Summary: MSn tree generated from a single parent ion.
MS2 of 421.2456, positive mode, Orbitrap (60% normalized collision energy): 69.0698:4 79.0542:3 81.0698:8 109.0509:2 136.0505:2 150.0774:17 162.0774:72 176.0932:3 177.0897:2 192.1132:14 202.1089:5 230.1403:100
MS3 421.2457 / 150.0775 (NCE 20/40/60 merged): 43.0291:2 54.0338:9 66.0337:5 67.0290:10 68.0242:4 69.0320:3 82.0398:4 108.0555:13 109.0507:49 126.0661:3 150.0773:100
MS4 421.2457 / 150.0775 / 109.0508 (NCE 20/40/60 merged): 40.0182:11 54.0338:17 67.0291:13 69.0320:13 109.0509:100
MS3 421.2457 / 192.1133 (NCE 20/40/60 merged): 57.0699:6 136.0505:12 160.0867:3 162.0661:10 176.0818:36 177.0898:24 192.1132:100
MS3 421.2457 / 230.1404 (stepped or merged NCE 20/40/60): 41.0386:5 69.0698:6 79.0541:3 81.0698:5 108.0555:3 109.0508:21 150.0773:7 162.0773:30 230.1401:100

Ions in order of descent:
C22H29N8O+, minus C16H21N3O gives C6H8N5+, minus C2H3N gives C4H5N4+
C22H29N8O+, minus C12H15N5 gives C10H14N3O+
C22H29N8O+, minus C10H13N3O gives C12H16N5+
1. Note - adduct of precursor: [M+H]+
2. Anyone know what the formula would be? C22H28N8O
3. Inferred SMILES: Cc1cc(N2CCC(COc3ccc4nc(C(C)(C)C)cn4n3)CC2)n2ncnc2n1
